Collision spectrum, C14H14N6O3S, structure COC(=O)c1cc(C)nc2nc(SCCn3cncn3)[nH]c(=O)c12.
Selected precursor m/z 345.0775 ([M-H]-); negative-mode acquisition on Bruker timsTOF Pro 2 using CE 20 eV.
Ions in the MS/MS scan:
68.025=0.05 (C2H2N3-) | 250.029=0.26 (C10H8N3O3S-) | 276.045=1.00 (C12H10N3O3S-) | 345.077=0.46 (C14H13N6O3S-)
